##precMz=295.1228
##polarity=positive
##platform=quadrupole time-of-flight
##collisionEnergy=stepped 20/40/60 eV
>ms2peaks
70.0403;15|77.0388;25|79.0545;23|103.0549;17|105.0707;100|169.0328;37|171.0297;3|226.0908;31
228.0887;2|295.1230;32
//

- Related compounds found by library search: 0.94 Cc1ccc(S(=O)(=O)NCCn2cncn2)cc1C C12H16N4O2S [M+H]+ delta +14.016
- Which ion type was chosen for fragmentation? [M+H]+
- Molecular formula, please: C13H18N4O2S
- Telltale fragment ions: 77.0388 = phenyl
- Compound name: 2,4-dimethyl-N-[1-(1H-1,2,4-triazol-1-yl)propan-2-yl]benzene-1-sulfonamide
- Annotation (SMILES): Cc1ccc(S(=O)(=O)NC(C)Cn2cncn2)c(C)c1
